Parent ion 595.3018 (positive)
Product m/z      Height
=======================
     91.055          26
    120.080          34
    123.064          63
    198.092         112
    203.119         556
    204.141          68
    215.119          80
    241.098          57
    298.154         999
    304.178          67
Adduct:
[2M+H]+
Elemental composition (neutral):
C17H19N3O2
Informative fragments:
91.055 = benzyl/tropylium
Does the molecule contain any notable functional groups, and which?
urea; benzene ring; pyridine
Can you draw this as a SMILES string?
O=C(NCc1ccc(Cn2ccccc2=O)cc1)NC1CC1
Record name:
3-cyclopropyl-1-({4-[(2-oxo-1,2-dihydropyridin-1-yl)methyl]phenyl}methyl)urea
Instrument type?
Bruker timsTOF Pro 2
Collision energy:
stepped 20/40/60 eV
Collision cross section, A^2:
226.3
